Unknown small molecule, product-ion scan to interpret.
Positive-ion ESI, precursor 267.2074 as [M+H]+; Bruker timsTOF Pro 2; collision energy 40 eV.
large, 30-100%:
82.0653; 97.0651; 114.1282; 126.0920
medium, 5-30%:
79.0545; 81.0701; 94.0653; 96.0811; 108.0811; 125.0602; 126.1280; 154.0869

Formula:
C15H26N2O2
Functional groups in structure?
amide, secondary amine, piperidine, pyrrolidine
So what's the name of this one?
rac-1-[(3aR,7aR)-octahydropyrano[3,4-c]pyrrole-3a-carbonyl]-4,4-dimethylpiperidine
Structure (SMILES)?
CC1(C)CCN(C(=O)C23CNCC2CCOC3)CC1
